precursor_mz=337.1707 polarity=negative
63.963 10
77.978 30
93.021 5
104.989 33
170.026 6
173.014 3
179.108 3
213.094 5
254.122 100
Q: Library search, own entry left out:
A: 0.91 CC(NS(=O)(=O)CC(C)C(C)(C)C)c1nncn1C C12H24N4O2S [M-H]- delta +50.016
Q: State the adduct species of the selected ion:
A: [M-H]-
Q: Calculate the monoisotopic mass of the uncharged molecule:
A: 338.1776
Q: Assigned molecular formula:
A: C16H26N4O2S
Q: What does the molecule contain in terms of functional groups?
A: sulfonamide
Q: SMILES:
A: CC(NS(=O)(=O)CC12CC3CC(CC(C3)C1)C2)c1nncn1C
Q: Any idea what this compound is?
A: 1-(adamantan-1-yl)-N-[1-(4-methyl-4H-1,2,4-triazol-3-yl)ethyl]methanesulfonamide
Q: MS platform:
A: Bruker timsTOF Pro 2
Q: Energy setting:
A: 60 eV
Q: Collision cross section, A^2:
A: 182.8
